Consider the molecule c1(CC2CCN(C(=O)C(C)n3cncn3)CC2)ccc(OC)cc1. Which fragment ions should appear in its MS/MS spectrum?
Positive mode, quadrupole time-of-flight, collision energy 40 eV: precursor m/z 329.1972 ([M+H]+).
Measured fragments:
big peaks | 232.1703 [C15H22NO+] / 204.1389 [C13H18NO+] / 96.0816 [C6H10N+]
mid-size peaks | 121.0656 [C8H9O+] / 206.1543 [C13H20NO+] / 159.0811 [C11H11O+] / 161.0965 [C11H13O+] / 187.1116 [C13H15O+] / 175.1128 [C12H15O+] / 260.1652 [C16H22NO2+]
small peaks | 82.0661 [C5H8N+] / 84.0826 [C5H10N+] / 146.0733 / 124.1121 [C8H14N+] / 147.0808 [C10H11O+] / 162.0922
